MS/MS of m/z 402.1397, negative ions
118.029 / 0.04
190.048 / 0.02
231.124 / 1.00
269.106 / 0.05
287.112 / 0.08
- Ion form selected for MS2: [M+HCOO]-
- Elemental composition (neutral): C15H18F3N5O2
- Exercise: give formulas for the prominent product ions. 287.112 C12H14F3N4O-; 231.124 C12H15N4O-; 118.029 C7H4NO-
- Give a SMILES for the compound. O=C1CN(C(=O)C2CCN(c3cnccn3)CC2)CN1CC(F)(F)F
- MS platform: Bruker timsTOF Pro 2
- Collision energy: 40 eV
- CCS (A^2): 200.4
